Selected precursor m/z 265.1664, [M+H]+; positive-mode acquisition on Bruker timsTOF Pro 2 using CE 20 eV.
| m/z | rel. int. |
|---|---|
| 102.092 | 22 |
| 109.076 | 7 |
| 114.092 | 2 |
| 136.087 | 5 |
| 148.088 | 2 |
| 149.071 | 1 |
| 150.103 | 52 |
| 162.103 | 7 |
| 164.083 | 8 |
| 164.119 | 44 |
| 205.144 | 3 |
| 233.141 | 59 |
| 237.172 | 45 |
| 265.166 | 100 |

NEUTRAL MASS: 264.1586
PRECURSOR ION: C13H21N4O2+
FRAGMENTS: 237.172 C12H21N4O+; 233.141 C12H17N4O+; 164.119 C9H14N3+; 150.103 C8H12N3+; 102.092 C5H12NO+
NEUTRAL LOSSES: CO (carbon monoxide) to 237.172, CH4O (methanol) to 233.141
FORMULA: C13H20N4O2
RDBE: 6
GROUPS: lactam; methoxy; aniline nitrogen; piperazine
SMILES: COCCN1CCN(c2nc(C)cnc2C)CC1=O
